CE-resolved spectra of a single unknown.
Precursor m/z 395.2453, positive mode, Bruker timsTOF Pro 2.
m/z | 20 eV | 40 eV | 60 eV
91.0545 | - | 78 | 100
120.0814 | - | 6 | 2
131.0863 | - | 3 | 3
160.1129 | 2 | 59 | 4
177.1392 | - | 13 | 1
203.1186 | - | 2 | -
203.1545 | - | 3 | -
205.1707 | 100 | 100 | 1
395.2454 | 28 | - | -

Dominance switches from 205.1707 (C13H21N2+) to 91.0545 (C7H7+) across the collision energy range.
1. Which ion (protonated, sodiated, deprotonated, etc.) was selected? [M+H]+
2. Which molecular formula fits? C23H30N4O2
3. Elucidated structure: CCN(C(=O)NCCc1cccc(C(N)=O)c1)C1CCN(Cc2ccccc2)C1
4. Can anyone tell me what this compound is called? 3-(2-{[(1-benzylpyrrolidin-3-yl)(ethyl)carbamoyl]amino}ethyl)benzamide
